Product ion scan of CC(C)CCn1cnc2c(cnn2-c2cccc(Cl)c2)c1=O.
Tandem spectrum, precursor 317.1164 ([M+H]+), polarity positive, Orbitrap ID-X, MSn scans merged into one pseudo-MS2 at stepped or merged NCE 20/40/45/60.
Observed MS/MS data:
high:
247.038	317.116
mid:
150.011	157.063	165.022	175.006	192.032	203.001	212.069	220.027
low:
129.010	139.006
